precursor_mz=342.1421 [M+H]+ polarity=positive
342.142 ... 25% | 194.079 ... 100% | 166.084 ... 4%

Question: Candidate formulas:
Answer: C14H15N9O2 (-0.1 ppm), C16H18F3N3O2 (-0.8 ppm), C14H23N5OS2 (+1.2 ppm), C8H20ClF4N7O (-1.7 ppm), C18H22ClF2NO (-2.9 ppm); 30 CHNOPSFCl formulas within 5 ppm
Question: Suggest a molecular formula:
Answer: C16H18F3N3O2
Question: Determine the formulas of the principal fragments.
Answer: 194.079 C8H11F3NO+, 166.084 C7H11F3N+
Question: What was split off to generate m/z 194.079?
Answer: C8H8N2O
Question: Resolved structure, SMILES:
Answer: O=C1CN(C(=O)C2CCN(CC(F)(F)F)CC2)c2ccccc2N1
Question: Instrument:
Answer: Orbitrap ID-X
Question: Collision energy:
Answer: NCE 20
